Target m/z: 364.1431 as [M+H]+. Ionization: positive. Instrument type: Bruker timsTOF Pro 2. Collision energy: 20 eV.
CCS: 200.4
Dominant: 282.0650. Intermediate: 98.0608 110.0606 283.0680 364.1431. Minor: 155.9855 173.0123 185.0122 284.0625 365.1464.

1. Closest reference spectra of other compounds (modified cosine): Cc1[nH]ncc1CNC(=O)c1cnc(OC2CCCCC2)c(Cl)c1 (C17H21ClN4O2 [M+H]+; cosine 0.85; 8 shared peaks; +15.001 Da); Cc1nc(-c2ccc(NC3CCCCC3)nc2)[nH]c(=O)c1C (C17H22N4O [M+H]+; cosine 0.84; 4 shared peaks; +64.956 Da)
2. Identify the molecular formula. C18H22ClN3O3
3. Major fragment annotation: 282.0650 C12H13ClN3O3+, 185.0122 C7H6ClN2O2+, 110.0606 C6H8NO+, 98.0608 C5H8NO+
4. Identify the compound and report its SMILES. Cc1noc(C)c1CNC(=O)c1cnc(OC2CCCCC2)c(Cl)c1
